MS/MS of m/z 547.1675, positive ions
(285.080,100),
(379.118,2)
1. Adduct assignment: [2M+Na]+
2. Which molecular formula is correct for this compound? C12H14N4OS
3. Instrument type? Bruker timsTOF Pro 2
4. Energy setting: 40 eV
5. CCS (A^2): 237.3
